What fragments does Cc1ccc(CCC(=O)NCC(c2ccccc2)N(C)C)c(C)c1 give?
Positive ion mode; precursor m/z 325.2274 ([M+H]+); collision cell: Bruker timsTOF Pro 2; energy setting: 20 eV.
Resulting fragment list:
peak_list = [
    (119.0861,0.09,"C9H11+"),
    (120.0812,0.81,"C8H10N+"),
    (133.1014,0.02,"C10H13+"),
    (161.0968,0.02,"C11H13O+"),
    (280.1699,1.00,"C19H22NO+"),
    (325.2277,0.13,"C21H29N2O+")
]
